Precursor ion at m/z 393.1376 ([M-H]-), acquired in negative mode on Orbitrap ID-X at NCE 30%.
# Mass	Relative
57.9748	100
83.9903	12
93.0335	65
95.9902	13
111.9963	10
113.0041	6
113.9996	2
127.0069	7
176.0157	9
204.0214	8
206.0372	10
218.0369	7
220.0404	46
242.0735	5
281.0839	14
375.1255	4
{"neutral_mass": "394.1463", "candidate_formulas": "C19H24FN2O4P (-2.3 ppm), C14H27N4O5PS (+2.3 ppm), C13H20F6N4O3 (+2.3 ppm), C21H22N4O2S (-3.7 ppm); 72 CHNOPSFCl formulas within 5 ppm", "formula": "C21H22N4O2S", "fragments": "375.1255 C21H19N4OS-, 111.9963 C3H2N3S-, 93.0335 C6H5O-", "neutral_losses": "H2O (water) to 375.1255", "smiles": "Nn1c(COc2ccccc2)nnc1SCC(=O)c1ccc2c(c1)CCCC2"}
